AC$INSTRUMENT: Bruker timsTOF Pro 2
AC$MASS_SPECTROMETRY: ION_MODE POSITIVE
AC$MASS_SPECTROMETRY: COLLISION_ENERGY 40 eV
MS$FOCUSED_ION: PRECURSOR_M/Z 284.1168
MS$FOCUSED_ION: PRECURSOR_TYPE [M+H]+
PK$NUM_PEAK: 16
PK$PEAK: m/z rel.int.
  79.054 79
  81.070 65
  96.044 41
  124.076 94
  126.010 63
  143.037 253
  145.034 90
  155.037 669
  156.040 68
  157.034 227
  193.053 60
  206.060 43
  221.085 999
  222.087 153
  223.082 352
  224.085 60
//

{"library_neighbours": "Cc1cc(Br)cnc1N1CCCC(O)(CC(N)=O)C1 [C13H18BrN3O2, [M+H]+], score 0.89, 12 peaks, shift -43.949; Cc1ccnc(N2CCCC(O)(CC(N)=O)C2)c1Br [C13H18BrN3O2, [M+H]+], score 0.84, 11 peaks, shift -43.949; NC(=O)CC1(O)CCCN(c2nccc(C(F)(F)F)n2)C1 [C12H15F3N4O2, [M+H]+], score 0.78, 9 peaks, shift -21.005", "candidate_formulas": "C13H18ClN3O2 (+2.7 ppm), C8H18FN5O3S (-6.8 ppm), C9H22N3O3PS (-8.6 ppm); 22 CHNOPSFCl formulas within 10 ppm", "formula": "C13H18ClN3O2", "fragments": "221.085 C12H14ClN2+; 155.037 C7H8ClN2+; 143.037 C6H8ClN2+; 124.076 C7H10NO+; 79.054 C6H7+", "smiles": "Cc1ccnc(N2CCCC(O)(CC(N)=O)C2)c1Cl", "name": "2-[1-(3-chloro-4-methylpyridin-2-yl)-3-hydroxypiperidin-3-yl]acetamide"}
